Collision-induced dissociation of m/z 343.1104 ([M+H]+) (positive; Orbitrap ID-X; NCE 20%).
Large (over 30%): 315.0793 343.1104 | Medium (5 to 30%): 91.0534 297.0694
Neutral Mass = 342.1038
Candidate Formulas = C16H20FO5P (-0.3 ppm), C18H18N2O3S (-2.0 ppm), C10H20ClFN6O2S (-2.9 ppm), C11H23N2O6PS (+4.9 ppm); 49 CHNOPSFCl formulas within 5 ppm
Formula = C18H18N2O3S
Fragments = 315.0793 C16H15N2O3S+, 297.0694 C16H13N2O2S+, 91.0534 C7H7+
Neutral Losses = C2H4 (ethylene) to 315.0793, C2H6O (ethanol) to 297.0694
Diagnostic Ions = 91.0534 = benzyl/tropylium
Groups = ester; benzene ring; thiophene; pyrimidine
Smiles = CCOC(=O)c1sc(C)c2c(=O)n(Cc3ccccc3)c(C)nc12
